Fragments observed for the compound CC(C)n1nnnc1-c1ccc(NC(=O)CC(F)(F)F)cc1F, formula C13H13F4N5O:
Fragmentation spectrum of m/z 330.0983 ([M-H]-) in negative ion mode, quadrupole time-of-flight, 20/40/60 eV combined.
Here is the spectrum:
101.015(3%), 128.026(10%), 135.036(2%), 148.032(3%), 161.016(9%), 175.019(6%), 176.027(98%), 218.074(8%), 245.034(9%), 246.080(12%), 259.037(48%), 266.086(3%), 302.092(4%), 310.092(2%), 330.099(100%)
CCS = 172.7
